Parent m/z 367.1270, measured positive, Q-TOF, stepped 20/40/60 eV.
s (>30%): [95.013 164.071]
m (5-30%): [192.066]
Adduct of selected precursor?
[M+H]+
Formula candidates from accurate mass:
C18H17F3N2O3 (+1.6 ppm), C16H28ClO3PS (+3.3 ppm), C10H16F2N8O5 (-4.0 ppm), C14H23ClF4O4 (-6.5 ppm), C11H22F3N2O6P (+8.1 ppm); 117 CHNOPSFCl formulas within 10 ppm
Empirical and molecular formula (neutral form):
C18H17F3N2O3
Determine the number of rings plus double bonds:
10
Resolved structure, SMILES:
O=C(NCc1cccc(C(F)(F)F)c1)C1CCCN1C(=O)c1ccco1
